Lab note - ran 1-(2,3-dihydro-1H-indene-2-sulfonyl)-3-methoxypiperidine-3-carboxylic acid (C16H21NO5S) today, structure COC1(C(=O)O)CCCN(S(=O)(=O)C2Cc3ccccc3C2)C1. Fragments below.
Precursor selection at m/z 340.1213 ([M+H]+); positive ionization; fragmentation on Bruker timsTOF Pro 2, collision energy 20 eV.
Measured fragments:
HIGH (>30%) | 117.0704 [C9H9+] 160.0972 [C7H14NO3+] 294.1162 [C15H20NO3S+]
MID (5-30%) | 112.0764 [C6H10NO+] 114.0919 [C6H12NO+] 128.0709 [C6H10NO2+]
LOW (<5%) | 82.0663 [C5H8N+] 115.0543 [C9H7+] 296.1132 340.1230 [C16H22NO5S+]
